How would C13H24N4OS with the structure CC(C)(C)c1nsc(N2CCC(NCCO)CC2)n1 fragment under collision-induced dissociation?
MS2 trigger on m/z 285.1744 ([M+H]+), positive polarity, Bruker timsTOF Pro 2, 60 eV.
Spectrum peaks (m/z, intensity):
(80.051,42); (85.010,57); (87.003,88); (87.026,39); (92.050,60); (108.067,100); (116.053,42); (170.076,52)
